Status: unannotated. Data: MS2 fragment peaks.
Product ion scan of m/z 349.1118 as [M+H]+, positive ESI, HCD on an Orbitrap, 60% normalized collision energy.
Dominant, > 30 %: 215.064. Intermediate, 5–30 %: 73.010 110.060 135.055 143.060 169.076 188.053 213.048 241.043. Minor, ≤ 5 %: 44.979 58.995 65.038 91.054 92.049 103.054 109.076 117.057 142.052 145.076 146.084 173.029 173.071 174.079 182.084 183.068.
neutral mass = 348.1045
precursor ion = C19H17N4OS+
formula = C19H16N4OS
smiles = Cc1ccnc(NC(=O)c2sc3nc(-c4ccccc4)cn3c2C)c1
name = SDCCGSBI-0133601.P001
